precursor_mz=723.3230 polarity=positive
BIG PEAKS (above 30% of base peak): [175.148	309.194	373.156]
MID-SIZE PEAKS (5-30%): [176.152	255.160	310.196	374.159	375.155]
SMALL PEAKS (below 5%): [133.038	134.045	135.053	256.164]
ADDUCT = [2M+Na]+
FORMULA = C18H26N2O3S
SMILES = c1(C(C)(C)C)cc(C)c(CS(=O)(=O)C(C)c2nnc(C)o2)c(C)c1
INSTRUMENT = Bruker timsTOF Pro 2
COLLISION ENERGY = 40 eV
CCS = 265.3
